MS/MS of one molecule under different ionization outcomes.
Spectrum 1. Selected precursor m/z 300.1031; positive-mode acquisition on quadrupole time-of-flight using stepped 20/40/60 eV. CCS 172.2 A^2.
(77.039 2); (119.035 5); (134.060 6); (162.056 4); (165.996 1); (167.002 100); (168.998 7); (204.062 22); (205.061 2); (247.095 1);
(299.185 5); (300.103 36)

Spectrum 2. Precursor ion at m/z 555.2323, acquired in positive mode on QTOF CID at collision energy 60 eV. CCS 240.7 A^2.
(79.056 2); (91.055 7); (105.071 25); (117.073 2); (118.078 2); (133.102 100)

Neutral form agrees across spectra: 277.1139 from 300.1031 as [M+Na]+, 277.1125 from 555.2323 as [2M+H]+.
Formula	C15H19NO2S
Fragments	from the [2M+H]+ precursor, 133.102 C10H13+, 105.071 C8H9+, 91.055 C7H7+
Smiles	Cc1cc(CS(=O)Cc2ccc(C(C)C)cc2)no1
